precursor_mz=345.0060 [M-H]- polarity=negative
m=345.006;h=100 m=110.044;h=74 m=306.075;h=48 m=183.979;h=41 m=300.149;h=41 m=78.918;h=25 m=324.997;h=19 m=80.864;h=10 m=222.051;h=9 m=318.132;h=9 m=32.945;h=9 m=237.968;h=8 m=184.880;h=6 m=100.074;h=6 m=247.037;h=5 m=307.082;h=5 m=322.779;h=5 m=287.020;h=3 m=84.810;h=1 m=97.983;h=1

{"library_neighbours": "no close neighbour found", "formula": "C13H13BrF2N2O2", "neutral_losses": "FH (hydrogen fluoride) to 324.997", "diagnostic_ions": "78.918 = bromide", "smiles": "Cc1cc(N2CCC(NC(=O)C(F)F)C2=O)ccc1Br", "instrument": "Bruker timsTOF Pro 2", "collision_energy": "stepped 20/40/60 eV", "ccs": "190.9"}
